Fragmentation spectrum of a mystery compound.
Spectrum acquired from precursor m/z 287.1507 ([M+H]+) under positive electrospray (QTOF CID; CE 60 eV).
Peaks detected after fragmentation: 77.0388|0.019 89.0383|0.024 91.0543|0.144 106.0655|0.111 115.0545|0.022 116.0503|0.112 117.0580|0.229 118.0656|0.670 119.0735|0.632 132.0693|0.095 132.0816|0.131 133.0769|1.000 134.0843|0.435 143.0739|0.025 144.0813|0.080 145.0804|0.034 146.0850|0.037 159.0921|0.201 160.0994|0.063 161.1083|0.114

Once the [M+H]+ adduct is accounted for, M = 287.1507 - 1.0073 = 286.1434 Da.
Tolerance 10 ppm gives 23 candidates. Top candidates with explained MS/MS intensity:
C15H18N4O2 +1.6 ppm, 99%
C12H19FN4O3 -2.4 ppm, 89%
C13H23N2O3P -4.2 ppm, 89%
C10H19ClN8 +4.6 ppm, 89%
C8H15FN10O +7.0 ppm, 99%
Candidate C15H18N4O2 preferred (+1.6 ppm, RDBE 9); candidates such as C8H15FN10O achieve the same coverage only with more heteroatom kinds.
So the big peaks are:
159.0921 C10H11N2+, loss of C5H8N2O2
134.0843 C8H10N2+, loss of C7H9N2O2
133.0769 C8H9N2+, loss of C7H10N2O2
119.0735 C8H9N+, loss of C7H10N3O2
118.0656 C8H8N+, loss of C7H11N3O2
117.0580 C8H7N+, loss of C7H12N3O2
91.0543 C7H7+, loss of C8H12N4O2; benzyl/tropylium
Give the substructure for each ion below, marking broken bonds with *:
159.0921 *C(C)Nc1ccc2c(c1)CCN2*
134.0843 *Nc1ccc2c(c1)CCN2*
133.0769 *Nc1ccc2c(c1)CCN2*
119.0735 *c1ccc2c(c1)CCN2*
Our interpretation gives 1-(5-{[1-(3-methyl-1,2,4-oxadiazol-5-yl)ethyl]amino}-2,3-dihydro-1H-indol-1-yl)ethan-1-one (C15H18N4O2): CC(=O)N1CCc2cc(NC(C)c3nc(C)no3)ccc21
Stereochemistry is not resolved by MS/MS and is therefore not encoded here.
